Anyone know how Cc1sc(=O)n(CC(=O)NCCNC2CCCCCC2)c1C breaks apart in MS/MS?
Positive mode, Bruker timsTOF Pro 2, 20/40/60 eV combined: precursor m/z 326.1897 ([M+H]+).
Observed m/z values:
m/z	Intensity [%]	assignment
84.0681	4.1	C4H8N2+
85.0522	3.1	C4H7NO+
87.0263	14.3
114.0376	72.0	C5H8NS+
116.0167	3.3	C4H6NOS+
142.0326	60.6	C6H8NOS+
144.0293	3.1
170.0274	14.1	C7H8NO2S+
212.0854	17.4	C9H14N3OS+
213.0697	42.3	C9H13N2O2S+
230.0963	13.0	C9H16N3O2S+
326.1903	100.0	C16H28N3O2S+
Ion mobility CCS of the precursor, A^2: 176.8
